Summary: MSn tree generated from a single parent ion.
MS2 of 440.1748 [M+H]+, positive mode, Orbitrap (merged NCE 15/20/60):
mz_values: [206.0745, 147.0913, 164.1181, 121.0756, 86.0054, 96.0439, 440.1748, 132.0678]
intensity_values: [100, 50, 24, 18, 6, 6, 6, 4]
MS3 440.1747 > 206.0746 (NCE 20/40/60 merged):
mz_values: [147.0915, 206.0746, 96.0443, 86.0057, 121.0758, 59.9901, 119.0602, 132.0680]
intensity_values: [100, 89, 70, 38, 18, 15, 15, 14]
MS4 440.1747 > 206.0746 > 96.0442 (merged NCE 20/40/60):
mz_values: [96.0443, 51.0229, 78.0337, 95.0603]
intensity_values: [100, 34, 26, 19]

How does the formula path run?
C22H26N5O3S+ -(C12H14N2O3)-> C10H12N3S+
Formula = C22H25N5O3S
Smiles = CCOC(=O)c1[nH]c2ccc(OC)cc2c1NC(=S)N1CCN(c2ccccn2)CC1
Name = ETHYL 5-METHOXY-3-{[4-(PYRIDIN-2-YL)PIPERAZINE-1-CARBOTHIOYL]AMINO}-1H-INDOLE-2-CARBOXYLATE
